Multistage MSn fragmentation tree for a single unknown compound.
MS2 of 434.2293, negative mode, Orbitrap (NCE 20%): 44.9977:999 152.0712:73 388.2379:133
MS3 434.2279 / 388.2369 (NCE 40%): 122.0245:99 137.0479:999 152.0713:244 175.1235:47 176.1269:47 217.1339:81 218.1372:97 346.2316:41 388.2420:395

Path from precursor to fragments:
C22H32N3O6-, minus NO2 gives C22H32N2O4-
1. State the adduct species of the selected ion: [M+HCOO]-
2. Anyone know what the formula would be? C21H31N3O4
3. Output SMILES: COc1cccc(NC(=O)NC2CC3CCC(C2)N3C2CCOCC2)c1OC
